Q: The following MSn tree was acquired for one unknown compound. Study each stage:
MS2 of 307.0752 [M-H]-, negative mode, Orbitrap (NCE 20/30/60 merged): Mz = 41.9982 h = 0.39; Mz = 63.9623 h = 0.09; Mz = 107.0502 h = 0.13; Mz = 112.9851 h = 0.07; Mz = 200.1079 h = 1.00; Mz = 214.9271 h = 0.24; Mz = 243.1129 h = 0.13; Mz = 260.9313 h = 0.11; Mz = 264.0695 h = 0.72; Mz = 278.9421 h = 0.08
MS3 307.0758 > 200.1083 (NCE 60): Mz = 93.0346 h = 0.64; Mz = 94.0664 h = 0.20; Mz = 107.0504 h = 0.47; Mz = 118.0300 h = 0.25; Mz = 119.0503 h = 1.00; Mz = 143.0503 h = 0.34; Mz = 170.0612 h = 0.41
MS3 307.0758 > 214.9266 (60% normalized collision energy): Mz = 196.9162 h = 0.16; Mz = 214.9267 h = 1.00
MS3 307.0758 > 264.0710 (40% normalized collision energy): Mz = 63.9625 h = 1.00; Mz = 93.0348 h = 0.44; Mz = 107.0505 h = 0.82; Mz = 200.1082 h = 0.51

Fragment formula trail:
C14H15N2O4S- -(CHNO3S)-> C13H14NO-
C14H15N2O4S- -(CHNO)-> C13H14NO3S-
{"formula": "C14H16N2O4S", "smiles": "CN1C(=O)NC2c3ccccc3OC13CCCS(=O)(=O)C23"}
